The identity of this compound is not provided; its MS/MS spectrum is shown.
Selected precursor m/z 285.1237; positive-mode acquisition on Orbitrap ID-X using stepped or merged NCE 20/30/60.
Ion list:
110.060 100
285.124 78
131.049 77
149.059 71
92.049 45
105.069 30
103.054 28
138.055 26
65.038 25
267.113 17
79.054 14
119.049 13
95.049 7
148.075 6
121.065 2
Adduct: [M+H]+
Neutral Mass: 284.1161
Precursor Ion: C16H17N2O3+
Fragments: 267.113 C16H15N2O2+, 149.059 C9H9O2+, 131.049 C9H7O+, 119.049 C8H7O+, 105.069 C8H9+, 103.054 C8H7+, 92.049 C6H6N+, 79.054 C6H7+
Formula: C16H16N2O3
Smiles: Cc1cccc(C(=O)NCCc2ccc(C(=O)O)cc2)n1
